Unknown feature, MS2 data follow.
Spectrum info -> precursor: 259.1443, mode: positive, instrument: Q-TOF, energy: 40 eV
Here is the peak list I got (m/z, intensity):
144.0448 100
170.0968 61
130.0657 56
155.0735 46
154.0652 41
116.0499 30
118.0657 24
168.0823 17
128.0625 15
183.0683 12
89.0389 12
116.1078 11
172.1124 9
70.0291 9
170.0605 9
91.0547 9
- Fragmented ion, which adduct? [M+H]+
- Formula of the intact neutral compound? C15H18N2O2
- Give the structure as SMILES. O=C(NCCO)c1cc2ccccc2n1CC1CC1
- Molecule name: 1-(cyclopropylmethyl)-N-(2-hydroxyethyl)-1H-indole-2-carboxamide
